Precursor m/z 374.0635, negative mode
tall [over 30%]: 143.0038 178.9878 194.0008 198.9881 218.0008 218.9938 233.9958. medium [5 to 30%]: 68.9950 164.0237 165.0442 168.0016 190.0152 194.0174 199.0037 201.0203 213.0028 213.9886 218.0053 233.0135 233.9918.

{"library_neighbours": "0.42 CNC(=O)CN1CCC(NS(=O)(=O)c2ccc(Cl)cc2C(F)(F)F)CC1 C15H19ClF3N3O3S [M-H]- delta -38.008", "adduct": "[M-H]-", "candidate_formulas": "C14H13ClF3N5O2 (-0.6 ppm), C17H15ClFN5S (-3.5 ppm), C15H16F2NO6P (+6.5 ppm), C14H12F3N3O6 (+7.9 ppm); 146 CHNOPSFCl formulas within 10 ppm", "formula": "C14H13ClF3N5O2", "smiles": "O=C(O)C1CCCN1Cc1nnnn1-c1ccc(Cl)cc1C(F)(F)F", "instrument": "Bruker timsTOF Pro 2", "collision_energy": "60 eV", "ccs": "169.8"}
